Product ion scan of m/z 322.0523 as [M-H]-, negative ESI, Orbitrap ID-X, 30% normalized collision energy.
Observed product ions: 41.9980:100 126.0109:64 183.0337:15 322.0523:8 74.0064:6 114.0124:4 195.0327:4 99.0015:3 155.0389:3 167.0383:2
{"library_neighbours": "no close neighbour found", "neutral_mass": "323.0608", "formula": "C13H14ClN5OS", "fragments": "195.0327 C9H8ClN2O-, 183.0337 C8H8ClN2O-, 41.9980 CNO-", "rdbe": "9", "smiles": "O=C(Nc1cccc(Cl)c1)NC1CN(c2nnc(C)s2)C1"}
